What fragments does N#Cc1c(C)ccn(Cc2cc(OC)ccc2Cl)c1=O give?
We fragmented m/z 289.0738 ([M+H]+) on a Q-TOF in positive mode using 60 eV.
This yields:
155.0264 (30, C8H8ClO+), 140.0031 (11, C7H5ClO+), 125.0156 (100, C7H6Cl+), 120.0576 (5), 112.0079 (73, C6H5Cl+), 111.0003 (4, C6H4Cl+), 105.0339 (32, C7H5O+), 99.0002 (50, C5H4Cl+), 91.0549 (54, C7H7+), 89.0391 (84, C7H5+), 77.0392 (39, C6H5+), 75.0003 (3), 72.9845 (5), 65.0395 (3)
